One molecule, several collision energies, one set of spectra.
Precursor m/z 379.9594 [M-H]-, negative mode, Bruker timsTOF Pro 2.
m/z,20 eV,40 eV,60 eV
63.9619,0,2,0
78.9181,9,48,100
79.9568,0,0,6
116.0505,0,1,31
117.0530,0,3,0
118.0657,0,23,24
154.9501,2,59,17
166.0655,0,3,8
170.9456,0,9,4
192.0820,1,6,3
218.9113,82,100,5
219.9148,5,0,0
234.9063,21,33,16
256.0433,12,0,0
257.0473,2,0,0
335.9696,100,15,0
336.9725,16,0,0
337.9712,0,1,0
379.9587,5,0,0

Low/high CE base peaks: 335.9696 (C14H11BrNO2S-) / 78.9181 (Br-).
{"formula": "C15H12BrNO4S", "smiles": "O=C(O)c1cccc2c1N(S(=O)(=O)c1ccc(Br)cc1)CC2"}
